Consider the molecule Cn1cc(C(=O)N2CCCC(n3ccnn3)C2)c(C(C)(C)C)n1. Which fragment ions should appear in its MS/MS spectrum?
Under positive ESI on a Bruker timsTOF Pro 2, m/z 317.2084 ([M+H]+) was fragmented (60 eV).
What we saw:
165.1033: 97% [C9H13N2O+]
150.0800: 32%
147.0926: 31% [C9H11N2+]
123.0563: 100%
122.0848: 61% [C7H10N2+]
121.0769: 43% [C7H9N2+]
109.0404: 30% [C5H5N2O+]
106.0658: 25% [C7H8N+]
CCS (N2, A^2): 174.6
